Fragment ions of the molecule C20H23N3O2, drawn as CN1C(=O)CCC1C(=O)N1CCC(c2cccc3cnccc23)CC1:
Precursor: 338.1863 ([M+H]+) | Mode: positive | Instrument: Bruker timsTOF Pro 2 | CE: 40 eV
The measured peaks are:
241.134 4 C15H17N2O+
213.141 9
170.096 11 C12H12N+
170.092 3
168.080 5 C12H10N+
98.060 100 C5H8NO+
84.083 2
70.064 4 C4H8N+
CCS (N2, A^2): 183.4
